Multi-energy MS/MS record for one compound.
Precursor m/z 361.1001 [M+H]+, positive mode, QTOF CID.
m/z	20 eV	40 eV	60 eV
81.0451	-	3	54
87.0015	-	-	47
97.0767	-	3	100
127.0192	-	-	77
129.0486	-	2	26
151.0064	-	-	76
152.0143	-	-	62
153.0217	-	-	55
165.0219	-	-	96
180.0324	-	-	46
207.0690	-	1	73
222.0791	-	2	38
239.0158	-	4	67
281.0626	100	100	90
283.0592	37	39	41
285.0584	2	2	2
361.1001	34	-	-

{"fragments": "281.0626 C12H14ClN4S+, 239.0158 C9H8ClN4S+, 180.0324 C8H7ClN3+, 81.0451 C4H5N2+", "formula": "C16H17ClN6S", "smiles": "Clc1cccc(-n2c(SCc3cn[nH]c3)nnc2N2CCCC2)c1"}
